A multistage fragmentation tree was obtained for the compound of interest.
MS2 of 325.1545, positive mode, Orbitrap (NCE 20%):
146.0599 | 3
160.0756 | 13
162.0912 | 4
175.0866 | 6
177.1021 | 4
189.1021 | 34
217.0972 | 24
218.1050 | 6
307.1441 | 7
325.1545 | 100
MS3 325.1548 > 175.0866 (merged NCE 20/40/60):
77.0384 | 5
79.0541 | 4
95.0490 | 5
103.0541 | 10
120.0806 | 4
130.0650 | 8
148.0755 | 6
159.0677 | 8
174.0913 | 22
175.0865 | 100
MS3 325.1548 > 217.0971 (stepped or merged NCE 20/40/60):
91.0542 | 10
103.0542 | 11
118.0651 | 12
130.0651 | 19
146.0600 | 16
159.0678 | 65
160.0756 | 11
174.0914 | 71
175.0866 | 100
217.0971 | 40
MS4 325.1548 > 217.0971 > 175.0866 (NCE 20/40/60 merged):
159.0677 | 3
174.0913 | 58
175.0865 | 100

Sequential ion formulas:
C19H21N2O3+ -(C9H10O2)-> C10H11N2O+
C19H21N2O3+ -(C7H8O)-> C12H13N2O2+ -(C2H2O)-> C10H11N2O+
{"adduct": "[M+H]+", "formula": "C19H20N2O3", "smiles": "Cc1ccc(OCC(=O)NN=C2CCOc3c(C)cccc32)cc1"}
